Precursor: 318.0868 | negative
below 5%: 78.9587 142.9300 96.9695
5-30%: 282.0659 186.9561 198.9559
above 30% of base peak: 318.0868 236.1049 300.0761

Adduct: [M-H]-
Formula: C9H23NO7P2
Class: Organic acids and derivatives > Organic phosphonic acids and derivatives > Bisphosphonates
Smiles: CCCCCN(C)CCC(O)(P(=O)(O)O)P(=O)(O)O
Name: Ibandronic Acid
Instrument: Orbitrap ID-X
Collision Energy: NCE 20%
